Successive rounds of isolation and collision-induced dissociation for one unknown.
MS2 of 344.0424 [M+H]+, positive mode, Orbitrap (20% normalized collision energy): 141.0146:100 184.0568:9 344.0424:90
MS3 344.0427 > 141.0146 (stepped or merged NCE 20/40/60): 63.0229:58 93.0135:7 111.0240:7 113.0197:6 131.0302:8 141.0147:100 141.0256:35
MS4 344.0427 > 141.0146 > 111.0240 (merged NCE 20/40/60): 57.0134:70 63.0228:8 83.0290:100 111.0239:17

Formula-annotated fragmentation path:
C14H13ClF2N3OS+ -(C7H10ClN3S)-> C7H3F2O+
Formula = C14H12ClF2N3OS
Smiles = O=C(c1c(F)cccc1F)N1CCN(c2ncc(Cl)s2)CC1
